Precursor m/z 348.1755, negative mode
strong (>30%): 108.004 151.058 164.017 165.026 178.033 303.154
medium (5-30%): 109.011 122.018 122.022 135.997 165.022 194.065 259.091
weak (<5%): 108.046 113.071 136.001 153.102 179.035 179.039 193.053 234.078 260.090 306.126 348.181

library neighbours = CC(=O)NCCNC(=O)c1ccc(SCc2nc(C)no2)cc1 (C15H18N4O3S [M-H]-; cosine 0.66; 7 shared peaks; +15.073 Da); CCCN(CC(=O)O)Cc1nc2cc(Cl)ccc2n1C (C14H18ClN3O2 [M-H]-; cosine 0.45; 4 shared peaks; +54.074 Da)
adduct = [M-H]-
formula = C18H27N3O2S
fragments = 164.017 C8H6NOS-, 151.058 C9H11S-, 108.004 C6H4S-
groups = amide, tertiary amine, thioether, benzene ring, pyrrolidine
smiles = CC(C)Sc1ccc(C(=O)NCCCN2CCCC2C(N)=O)cc1
instrument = Bruker timsTOF Pro 2
collision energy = 40 eV
ccs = 189.4
